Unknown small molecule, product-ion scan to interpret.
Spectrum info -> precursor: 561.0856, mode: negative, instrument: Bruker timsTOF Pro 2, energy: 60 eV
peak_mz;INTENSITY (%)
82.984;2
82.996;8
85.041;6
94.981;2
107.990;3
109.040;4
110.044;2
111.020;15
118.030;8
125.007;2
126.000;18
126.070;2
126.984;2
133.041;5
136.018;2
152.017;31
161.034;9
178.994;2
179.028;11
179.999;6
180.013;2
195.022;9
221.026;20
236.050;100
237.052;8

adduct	[2M-H]-
formula	C11H11N3O4S
groups	carboxylic acid; amide; thiophene
smiles	c1cc(C(=O)O)sc1C(=O)NC(C)c1nc(C)no1
name	5-{[1-(3-methyl-1,2,4-oxadiazol-5-yl)ethyl]carbamoyl}thiophene-2-carboxylic acid
